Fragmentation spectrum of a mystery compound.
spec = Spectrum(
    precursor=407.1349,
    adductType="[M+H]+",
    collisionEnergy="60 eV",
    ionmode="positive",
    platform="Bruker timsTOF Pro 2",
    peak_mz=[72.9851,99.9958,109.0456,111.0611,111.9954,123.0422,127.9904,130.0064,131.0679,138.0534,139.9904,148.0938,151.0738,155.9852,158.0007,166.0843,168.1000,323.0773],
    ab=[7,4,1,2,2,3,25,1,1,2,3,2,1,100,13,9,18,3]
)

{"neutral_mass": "406.1271", "precursor_ion": "C18H23ClF3N2O3+", "fragments": "168.1000 C7H13F3N+; 158.0007 C6H5ClNO2+; 155.9852 C6H3ClNO2+", "formula": "C18H22ClF3N2O3", "rdbe": "7", "name": "3-chloro-2-(oxan-4-yloxy)-5-[3-(2,2,2-trifluoroethyl)piperidine-1-carbonyl]pyridine", "smiles": "C1COCCC1Oc1ncc(C(=O)N2CCCC(CC(F)(F)F)C2)cc1Cl"}
